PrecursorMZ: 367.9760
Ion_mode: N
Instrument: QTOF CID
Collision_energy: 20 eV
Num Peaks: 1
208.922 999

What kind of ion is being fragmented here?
[M+HCOO]-
Molecule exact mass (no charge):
322.9769
Q: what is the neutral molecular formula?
C11H9BrF3NO2
Any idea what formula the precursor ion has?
C12H10BrF3NO4-
How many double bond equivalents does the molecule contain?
6
Deduced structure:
O=C(NC1CCOC1)c1c(F)cc(Br)c(F)c1F
Compound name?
4-bromo-2,3,6-trifluoro-N-(oxolan-3-yl)benzamide
